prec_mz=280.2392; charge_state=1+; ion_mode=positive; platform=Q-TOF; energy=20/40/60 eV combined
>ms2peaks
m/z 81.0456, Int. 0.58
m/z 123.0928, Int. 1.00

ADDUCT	[M+H]+
FORMULA	C16H29N3O
RDBE	4
NAME	{[(2S,3R)-2-tert-butyloxolan-3-yl]methyl}({[1-(propan-2-yl)-1H-pyrazol-4-yl]methyl})amine
SMILES	c1c(CNCC2CCOC2C(C)(C)C)cnn1C(C)C
